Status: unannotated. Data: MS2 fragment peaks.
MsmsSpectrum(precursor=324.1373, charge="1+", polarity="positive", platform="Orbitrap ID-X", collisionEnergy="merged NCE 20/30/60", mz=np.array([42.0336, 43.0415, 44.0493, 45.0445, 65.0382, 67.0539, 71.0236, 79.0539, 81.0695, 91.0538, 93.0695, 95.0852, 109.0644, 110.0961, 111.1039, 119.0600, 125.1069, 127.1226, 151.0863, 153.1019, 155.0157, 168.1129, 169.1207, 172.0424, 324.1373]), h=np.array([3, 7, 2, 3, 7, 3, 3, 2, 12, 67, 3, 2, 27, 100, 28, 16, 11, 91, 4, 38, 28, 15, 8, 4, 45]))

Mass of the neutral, [M+H]+ basis: 324.1373 - 1.0073 = 323.1300 Da
Accurate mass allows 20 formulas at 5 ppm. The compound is C15H21N3O3S (-1.0 ppm, 7 rings plus double bonds).
Explained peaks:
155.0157 C7H7O2S+, loss of C8H15N3O
153.1019 C8H13N2O+, loss of C7H9NO2S
127.1226 C7H15N2+, loss of C8H7NO3S
110.0961 C7H12N+, loss of C8H10N2O3S
91.0538 C7H7+, loss of C8H15N3O3S
Bond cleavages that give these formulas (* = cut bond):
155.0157 *S(=O)(=O)c1ccc(C)cc1
153.1019 *C(=O)NN1CC2CCCC2C1
127.1226 *NN1CC2CCCC2C1
110.0961 *N1CC2CCCC2C1
So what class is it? Benzene and substituted derivatives / Benzenesulfonamides
We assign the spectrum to gliclazide, formula C15H21N3O3S, SMILES Cc1ccc(S(=O)(=O)NC(=O)NN2CC3CCCC3C2)cc1.
